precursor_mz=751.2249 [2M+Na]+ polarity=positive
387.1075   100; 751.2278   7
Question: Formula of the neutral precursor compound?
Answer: C19H16N4O4
Question: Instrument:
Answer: Bruker timsTOF Pro 2
Question: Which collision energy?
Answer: 20 eV
Question: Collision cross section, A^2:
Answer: 249.1
